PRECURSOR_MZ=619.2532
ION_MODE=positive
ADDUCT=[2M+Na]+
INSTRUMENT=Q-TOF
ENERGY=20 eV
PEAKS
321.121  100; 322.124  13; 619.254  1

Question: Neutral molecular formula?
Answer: C17H18N2O3
Question: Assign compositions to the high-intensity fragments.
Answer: 321.121 C17H18N2NaO3+
